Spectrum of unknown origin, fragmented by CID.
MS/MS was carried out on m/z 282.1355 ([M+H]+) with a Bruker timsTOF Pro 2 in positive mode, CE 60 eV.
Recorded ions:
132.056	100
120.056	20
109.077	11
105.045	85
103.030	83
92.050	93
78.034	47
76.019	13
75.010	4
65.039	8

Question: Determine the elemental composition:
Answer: C15H15N5O
Question: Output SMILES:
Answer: N#Cc1cccnc1NCCC(=O)NCc1ccccn1
